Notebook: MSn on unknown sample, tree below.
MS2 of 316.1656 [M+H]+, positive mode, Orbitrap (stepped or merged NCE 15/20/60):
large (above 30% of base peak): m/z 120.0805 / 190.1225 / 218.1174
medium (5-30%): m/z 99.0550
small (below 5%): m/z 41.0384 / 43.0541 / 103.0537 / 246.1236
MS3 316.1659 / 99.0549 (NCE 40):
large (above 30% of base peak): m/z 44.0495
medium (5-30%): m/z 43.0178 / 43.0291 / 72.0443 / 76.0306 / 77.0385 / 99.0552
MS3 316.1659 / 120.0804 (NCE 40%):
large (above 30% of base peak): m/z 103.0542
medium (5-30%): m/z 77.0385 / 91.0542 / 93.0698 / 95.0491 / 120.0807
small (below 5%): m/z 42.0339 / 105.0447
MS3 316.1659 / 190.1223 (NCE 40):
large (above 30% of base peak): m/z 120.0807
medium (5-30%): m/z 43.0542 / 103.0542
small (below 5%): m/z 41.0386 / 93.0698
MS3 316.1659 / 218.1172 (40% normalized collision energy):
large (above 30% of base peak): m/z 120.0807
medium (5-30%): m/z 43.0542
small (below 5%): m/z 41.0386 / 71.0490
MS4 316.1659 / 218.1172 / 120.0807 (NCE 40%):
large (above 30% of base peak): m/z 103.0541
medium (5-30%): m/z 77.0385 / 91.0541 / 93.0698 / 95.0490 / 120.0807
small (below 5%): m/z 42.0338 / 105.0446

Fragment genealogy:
C17H22N3O3+, minus C13H15NO2 gives C4H7N2O+
C17H22N3O3+, minus C9H12N2O3 gives C8H10N+
C17H22N3O3+, minus C5H6N2O2 gives C12H16NO+
C17H22N3O3+, minus C4H6N2O gives C13H16NO2+, minus C5H6O2 gives C8H10N+
Formula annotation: C17H21N3O3
Structure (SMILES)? Cc1cc(NC(=O)C(Cc2ccccc2)NC(=O)C(C)C)no1
